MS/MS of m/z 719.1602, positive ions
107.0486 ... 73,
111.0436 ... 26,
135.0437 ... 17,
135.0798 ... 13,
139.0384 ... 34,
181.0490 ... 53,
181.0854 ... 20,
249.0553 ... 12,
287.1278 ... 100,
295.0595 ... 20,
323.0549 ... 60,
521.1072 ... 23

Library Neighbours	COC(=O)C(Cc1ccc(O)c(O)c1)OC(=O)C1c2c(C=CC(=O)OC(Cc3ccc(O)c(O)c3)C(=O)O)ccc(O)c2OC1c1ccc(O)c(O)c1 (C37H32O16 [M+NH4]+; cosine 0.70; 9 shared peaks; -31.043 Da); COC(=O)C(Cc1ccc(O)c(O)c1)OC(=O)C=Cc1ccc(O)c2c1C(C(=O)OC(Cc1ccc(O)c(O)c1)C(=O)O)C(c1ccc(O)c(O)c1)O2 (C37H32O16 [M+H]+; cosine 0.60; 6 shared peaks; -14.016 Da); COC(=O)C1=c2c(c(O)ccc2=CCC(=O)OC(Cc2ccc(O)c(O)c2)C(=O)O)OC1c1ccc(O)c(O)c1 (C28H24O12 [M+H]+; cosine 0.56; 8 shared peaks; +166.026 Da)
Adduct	[M+H]+
Formula	C36H30O16
Np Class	Shikimates and Phenylpropanoids > Lignans
Smiles	O=C(C=Cc1ccc(O)c2c1C(C(=O)OC(Cc1ccc(O)c(O)c1)C(=O)O)C(c1ccc(O)c(O)c1)O2)OC(Cc1ccc(O)c(O)c1)C(=O)O
Name	Salvianolic acid B
Reported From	Salvia miltiorrhiza, Salvia yunnanensis, Salvia chinensis, Lithospermum erythrorhizon and 10 more
Instrument	Orbitrap ID-X
Collision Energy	stepped or merged NCE 15/20/60
